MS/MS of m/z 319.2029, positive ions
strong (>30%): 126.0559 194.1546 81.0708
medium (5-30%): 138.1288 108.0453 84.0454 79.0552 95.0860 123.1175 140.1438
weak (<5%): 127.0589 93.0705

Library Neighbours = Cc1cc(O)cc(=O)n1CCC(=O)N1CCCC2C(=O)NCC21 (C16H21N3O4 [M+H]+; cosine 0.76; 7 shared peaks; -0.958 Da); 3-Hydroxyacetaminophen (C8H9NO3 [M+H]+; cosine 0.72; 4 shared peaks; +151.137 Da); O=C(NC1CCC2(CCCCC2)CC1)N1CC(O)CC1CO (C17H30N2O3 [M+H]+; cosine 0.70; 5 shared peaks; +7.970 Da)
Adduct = [M+H]+
Formula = C18H26N2O3
Rdbe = 7
Smiles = Cc1cc(O)cc(=O)n1CCC(=O)N1CC(C)(C)C2CCCC21
Instrument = Bruker timsTOF Pro 2
Collision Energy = 60 eV
